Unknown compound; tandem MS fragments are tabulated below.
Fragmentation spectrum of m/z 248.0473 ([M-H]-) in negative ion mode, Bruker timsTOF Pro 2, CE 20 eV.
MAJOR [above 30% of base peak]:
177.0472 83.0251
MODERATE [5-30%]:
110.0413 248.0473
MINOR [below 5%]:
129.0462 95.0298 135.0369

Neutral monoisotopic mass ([M-H]-): 248.0473 + 1.0073 = 249.0546 Da
Searched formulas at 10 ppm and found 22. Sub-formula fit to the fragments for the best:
C11H8FN3O3 -1.6 ppm, 100%
C9H13FNO4P -8.2 ppm, 100%
C9H7F4N3O +8.2 ppm, 100%
NOTE: C11H8FN3O3 and C9H7F4N3O tie on coverage -> reporting C11H8FN3O3 (-1.6 ppm, RDBE 9)
Product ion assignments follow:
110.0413 C6H5FN-, loss of C5H2N2O3
83.0251 C3H3N2O-, loss of C8H4FNO2
Pretty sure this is O=C(Nc1cccc(F)c1)C(=O)Nc1ccon1 - formula checks out as C11H8FN3O3.
